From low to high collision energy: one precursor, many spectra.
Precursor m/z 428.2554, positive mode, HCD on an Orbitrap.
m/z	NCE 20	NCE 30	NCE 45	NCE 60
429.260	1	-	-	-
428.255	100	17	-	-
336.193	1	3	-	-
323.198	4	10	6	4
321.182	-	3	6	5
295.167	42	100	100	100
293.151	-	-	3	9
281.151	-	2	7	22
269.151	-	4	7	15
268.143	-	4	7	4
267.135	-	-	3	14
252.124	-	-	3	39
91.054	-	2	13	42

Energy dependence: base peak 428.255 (C25H30N7+) at low CE -> 295.167 (C16H19N6+) at high CE.
1. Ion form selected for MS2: [M+H]+
2. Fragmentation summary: 295.167 C16H19N6+, 281.151 C15H17N6+, 269.151 C14H17N6+, 267.135 C14H15N6+, 252.124 C14H14N5+, 91.054 C7H7+
3. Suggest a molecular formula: C25H29N7
4. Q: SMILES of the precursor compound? Cc1ccc(Nc2nc(N3CCN(Cc4ccccc4)CC3)nc3c2cnn3C)cc1C
